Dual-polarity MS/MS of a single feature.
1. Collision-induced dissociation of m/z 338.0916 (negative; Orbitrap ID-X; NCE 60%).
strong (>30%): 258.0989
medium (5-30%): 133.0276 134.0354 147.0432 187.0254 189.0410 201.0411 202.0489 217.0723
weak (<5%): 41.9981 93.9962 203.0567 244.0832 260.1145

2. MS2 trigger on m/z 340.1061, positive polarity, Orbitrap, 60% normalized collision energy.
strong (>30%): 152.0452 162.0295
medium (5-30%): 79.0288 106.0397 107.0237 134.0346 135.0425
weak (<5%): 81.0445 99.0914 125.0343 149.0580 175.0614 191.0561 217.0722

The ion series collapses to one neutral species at 339.0989 from 338.0916 as [M-H]-, 339.0988 from 340.1061 as [M+H]+.
So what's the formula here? C13H17N5O4S
MS2 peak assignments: from the [M+H]+ precursor, 162.0295 C7H4N3O2+; 135.0425 C6H5N3O+; 134.0346 C6H4N3O+; 106.0397 C5H4N3+
Candidate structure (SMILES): CC1CN(C(=O)c2cnc3[nH]c(=O)[nH]c3c2)CCN1S(C)(=O)=O
